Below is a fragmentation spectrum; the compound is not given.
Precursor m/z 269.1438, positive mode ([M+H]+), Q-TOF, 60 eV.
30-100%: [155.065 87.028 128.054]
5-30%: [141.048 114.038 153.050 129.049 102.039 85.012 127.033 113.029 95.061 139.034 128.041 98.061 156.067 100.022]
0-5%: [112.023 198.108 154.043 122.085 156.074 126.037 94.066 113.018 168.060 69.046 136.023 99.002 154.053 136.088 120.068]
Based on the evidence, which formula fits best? C12H20N4OS. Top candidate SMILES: c1(C)nc(N2CCN(C(=O)C(C)N)CC2)sc1C.
